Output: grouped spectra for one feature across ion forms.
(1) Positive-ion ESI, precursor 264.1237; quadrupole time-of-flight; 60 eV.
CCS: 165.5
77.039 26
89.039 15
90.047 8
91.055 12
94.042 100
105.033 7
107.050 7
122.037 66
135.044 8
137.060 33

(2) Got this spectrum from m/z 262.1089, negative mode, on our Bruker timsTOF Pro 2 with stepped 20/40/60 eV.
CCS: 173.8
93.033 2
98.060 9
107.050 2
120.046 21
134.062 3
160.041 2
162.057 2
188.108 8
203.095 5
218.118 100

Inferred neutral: 263.1164 from 264.1237 as [M+H]+, 263.1162 from 262.1089 as [M-H]-
FORMULA	C14H17NO4
FRAGMENTS	from the [M-H]- precursor, 218.118 C13H16NO2-; 203.095 C12H13NO2-; 188.108 C12H14NO-; 120.046 C7H6NO-; 98.060 C5H8NO-
SMILES	O=C(O)c1ccc(CNC(=O)C2CC2C)cc1OC
